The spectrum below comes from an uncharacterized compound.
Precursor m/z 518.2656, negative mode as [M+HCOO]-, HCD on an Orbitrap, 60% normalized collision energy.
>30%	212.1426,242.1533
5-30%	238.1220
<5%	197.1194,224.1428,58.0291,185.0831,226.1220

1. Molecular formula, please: C29H35N3O3
2. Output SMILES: CCc1cccc2c3c([nH]c12)C(CC)(CC(=O)NCC1CC(=O)N(Cc2ccccc2)C1)OCC3
